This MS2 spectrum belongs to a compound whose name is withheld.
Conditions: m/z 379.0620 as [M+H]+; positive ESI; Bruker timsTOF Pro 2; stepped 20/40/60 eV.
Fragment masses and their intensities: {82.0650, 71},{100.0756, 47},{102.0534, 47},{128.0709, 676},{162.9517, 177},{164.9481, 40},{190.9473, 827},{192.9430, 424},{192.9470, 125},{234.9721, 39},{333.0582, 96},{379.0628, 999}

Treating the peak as [M+H]+ leaves a neutral of 379.0620 - 1.0073 = 378.0547 Da.
Accurate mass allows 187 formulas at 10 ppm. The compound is C15H17Cl2FN2O4 (-0.6 ppm, 7 rings plus double bonds).
Fragment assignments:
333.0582 C14H16Cl2FN2O2+, loss of formic acid (or H2O + CO) (CH2O2)
190.9473 C7H2Cl2FO+, loss of C8H16N2O3
162.9517 C6H2Cl2F+, loss of C9H16N2O4
128.0709 C6H10NO2+, loss of C9H8Cl2FNO2
82.0650 C5H8N+, loss of C10H10Cl2FNO4
Suggested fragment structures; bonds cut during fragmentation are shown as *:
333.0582 *CN(C)CC1CN(C(=O)c2cc(F)c(Cl)cc2Cl)CCO1
190.9473 *C(=O)c1cc(F)c(Cl)cc1Cl
162.9517 *c1cc(F)c(Cl)cc1Cl
Answer: C15H17Cl2FN2O4, CN(CC(=O)O)CC1CN(C(=O)c2cc(F)c(Cl)cc2Cl)CCO1
